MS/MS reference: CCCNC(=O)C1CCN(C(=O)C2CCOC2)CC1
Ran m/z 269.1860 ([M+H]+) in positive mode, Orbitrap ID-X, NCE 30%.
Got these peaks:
{"data": [[43.054,2,"C3H7+"],[60.081,6,"C3H10N+"],[71.049,10,"C4H7O+"],[84.081,6,"C5H10N+"],[99.044,9,"C5H7O2+"],[110.096,5,"C7H12N+"],[112.076,100,"C6H10NO+"],[140.071,2,"C7H10NO2+"],[153.139,3,"C9H17N2+"],[171.149,76,"C9H19N2O+"],[210.113,3,"C11H16NO3+"],[239.176,5,"C13H23N2O2+"],[251.176,7,"C14H23N2O2+"],[269.186,42,"C14H25N2O3+"]]}
